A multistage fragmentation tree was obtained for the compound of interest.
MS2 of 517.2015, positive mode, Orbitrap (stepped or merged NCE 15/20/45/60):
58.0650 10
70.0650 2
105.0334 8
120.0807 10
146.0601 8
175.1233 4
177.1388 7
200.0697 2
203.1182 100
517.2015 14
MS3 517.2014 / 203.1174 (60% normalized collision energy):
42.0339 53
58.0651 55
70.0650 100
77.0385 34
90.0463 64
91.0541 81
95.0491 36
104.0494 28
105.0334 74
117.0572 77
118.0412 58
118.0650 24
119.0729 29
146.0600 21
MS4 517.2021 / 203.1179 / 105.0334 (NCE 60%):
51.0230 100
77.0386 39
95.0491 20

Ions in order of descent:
C27H29N6O3S+, minus C15H14N4O2S gives C12H15N2O+, minus C5H10N2 gives C7H5O+
1. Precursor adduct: [M+H]+
2. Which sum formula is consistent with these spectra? C27H28N6O3S
3. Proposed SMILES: CN1CCN(c2ccc(C(=O)Nc3cc(-c4cccc(NS(=O)(=O)c5ccccc5)c4)[nH]n3)cc2)CC1
4. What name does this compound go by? bpr1j-097
